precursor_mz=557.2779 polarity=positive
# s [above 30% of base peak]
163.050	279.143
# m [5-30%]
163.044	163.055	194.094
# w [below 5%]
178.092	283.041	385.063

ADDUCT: [2M+H]+
FORMULA: C11H17F3N4O
INSTRUMENT: Bruker timsTOF Pro 2
COLLISION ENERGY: stepped 20/40/60 eV
CCS: 223.0
